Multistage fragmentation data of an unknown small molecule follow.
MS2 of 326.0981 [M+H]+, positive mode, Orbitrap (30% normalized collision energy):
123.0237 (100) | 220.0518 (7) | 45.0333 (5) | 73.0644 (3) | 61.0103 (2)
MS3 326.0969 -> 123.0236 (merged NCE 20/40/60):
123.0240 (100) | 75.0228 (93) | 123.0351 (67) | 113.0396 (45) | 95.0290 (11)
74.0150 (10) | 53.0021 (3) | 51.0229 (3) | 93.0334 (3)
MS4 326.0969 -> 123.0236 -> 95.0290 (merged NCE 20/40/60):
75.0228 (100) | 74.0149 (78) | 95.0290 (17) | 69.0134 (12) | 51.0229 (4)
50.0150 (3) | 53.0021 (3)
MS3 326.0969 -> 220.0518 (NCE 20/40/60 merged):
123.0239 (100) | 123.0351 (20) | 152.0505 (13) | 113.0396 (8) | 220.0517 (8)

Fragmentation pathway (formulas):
C14H17FN3O3S+ -(C7H13N3O2S)-> C7H4FO+ -(CO)-> C6H4F+
C14H17FN3O3S+ -(C4H10OS)-> C10H7FN3O2+
1. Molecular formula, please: C14H16FN3O3S
2. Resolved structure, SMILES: c1cc(C(=O)NCc2nnc(SCCOCC)o2)ccc1F
